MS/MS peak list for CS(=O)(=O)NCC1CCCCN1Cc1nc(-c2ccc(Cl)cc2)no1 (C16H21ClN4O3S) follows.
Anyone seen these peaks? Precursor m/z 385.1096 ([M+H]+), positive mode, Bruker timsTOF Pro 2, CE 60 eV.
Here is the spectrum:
84.0804(100) = C5H10N+
205.1012(62)
98.0969(33) = C6H12N+
81.0703(26) = C6H9+
125.1079(23) = C7H13N2+
96.0815(22) = C6H10N+
127.1231(22) = C7H15N2+
110.0969(20) = C7H12N+
